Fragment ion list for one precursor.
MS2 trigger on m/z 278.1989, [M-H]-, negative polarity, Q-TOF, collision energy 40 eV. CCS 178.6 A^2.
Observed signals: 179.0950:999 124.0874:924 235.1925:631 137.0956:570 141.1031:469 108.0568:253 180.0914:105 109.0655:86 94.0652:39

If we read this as [M-H]-, the neutral should be 278.1989 + 1.0073 = 279.2062 Da.
The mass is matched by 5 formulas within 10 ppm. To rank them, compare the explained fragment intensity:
C14H25N5O +1.0 ppm, 97%
C11H26FN5O2 -3.1 ppm, 54%
C12H30N3O2P -5.0 ppm, 54%
Record: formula C14H25N5O; mass accuracy +1.0 ppm; RDBE 5; chosen by fragment support.
Sub-formulas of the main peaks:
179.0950 C8H11N4O-, loss of C6H13N
141.1031 C7H13N2O-, loss of C7H11N3
124.0874 C6H10N3-, loss of C8H14N2O
109.0655 C7H9O-, loss of C7H15N5
108.0568 C5H6N3-, loss of C9H18N2O
94.0652 C6H8N-, loss of C8H16N4O
Observed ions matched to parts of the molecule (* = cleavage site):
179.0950 *C(=O)NCc1n[nH]c(C(C)(C)C)n1
141.1031 *NC(=O)N1CCCC(C)C1
124.0874 *c1n[nH]c(C(C)(C)C)n1
All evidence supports C14H25N5O with the connectivity CC1CCCN(C(=O)NCc2n[nH]c(C(C)(C)C)n2)C1.
